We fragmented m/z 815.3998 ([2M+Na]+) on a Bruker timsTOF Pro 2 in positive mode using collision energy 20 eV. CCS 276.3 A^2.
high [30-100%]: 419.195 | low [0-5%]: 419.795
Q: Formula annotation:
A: C23H28N2O4
Q: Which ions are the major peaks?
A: 419.195 C23H28N2NaO4+
